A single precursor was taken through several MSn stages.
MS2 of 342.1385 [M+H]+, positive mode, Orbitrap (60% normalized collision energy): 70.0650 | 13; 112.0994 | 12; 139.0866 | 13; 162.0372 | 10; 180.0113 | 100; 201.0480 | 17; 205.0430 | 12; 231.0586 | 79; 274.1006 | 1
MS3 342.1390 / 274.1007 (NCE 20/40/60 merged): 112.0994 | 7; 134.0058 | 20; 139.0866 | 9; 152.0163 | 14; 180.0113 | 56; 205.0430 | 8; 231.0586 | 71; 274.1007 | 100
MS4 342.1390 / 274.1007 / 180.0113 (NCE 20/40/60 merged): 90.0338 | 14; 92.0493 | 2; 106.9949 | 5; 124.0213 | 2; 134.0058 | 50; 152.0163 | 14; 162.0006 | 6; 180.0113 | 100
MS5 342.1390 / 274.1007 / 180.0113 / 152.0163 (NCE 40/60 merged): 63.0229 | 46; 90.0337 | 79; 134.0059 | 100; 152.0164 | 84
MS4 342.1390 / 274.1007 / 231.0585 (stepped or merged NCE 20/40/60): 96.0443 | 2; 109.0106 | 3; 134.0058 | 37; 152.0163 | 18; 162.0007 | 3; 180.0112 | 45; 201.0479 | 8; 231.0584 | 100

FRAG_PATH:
C17H20N5OS+, minus C3H4N2 gives C14H16N3OS+, minus C2H5N gives C12H11N2OS+
What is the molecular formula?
C17H19N5OS
Best-matching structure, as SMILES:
O=C(c1nc2ccccc2s1)N1CCN(CCn2cccn2)CC1
